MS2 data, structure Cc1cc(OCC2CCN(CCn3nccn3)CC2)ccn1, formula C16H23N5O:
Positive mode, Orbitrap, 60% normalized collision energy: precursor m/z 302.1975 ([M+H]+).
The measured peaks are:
- 30-100%: 124.1117	193.1447
- 5-30%: 56.0491	69.0695	70.0647	82.0647	95.0726	96.0552	96.0803	110.0961
